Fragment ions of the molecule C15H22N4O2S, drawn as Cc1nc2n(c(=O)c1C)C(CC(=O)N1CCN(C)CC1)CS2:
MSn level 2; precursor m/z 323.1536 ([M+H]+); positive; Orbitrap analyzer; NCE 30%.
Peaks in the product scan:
m/z 101.1072, y 2, annotation C5H13N2+ | m/z 167.1179, y 31, annotation C9H15N2O+ | m/z 195.0587, y 8, annotation C9H11N2OS+ | m/z 223.0536, y 100, annotation C10H11N2O2S+ | m/z 323.1534, y 4, annotation C15H23N4O2S+
